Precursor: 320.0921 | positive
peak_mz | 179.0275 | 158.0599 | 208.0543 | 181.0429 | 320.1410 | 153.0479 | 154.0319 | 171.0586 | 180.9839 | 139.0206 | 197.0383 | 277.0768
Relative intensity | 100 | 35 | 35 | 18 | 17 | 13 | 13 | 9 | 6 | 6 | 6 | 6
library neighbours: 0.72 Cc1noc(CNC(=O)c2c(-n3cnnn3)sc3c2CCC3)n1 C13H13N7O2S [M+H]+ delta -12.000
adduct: [M+H]+
formula: C12H13N7O2S
instrument: Orbitrap ID-X
collision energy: NCE 20%
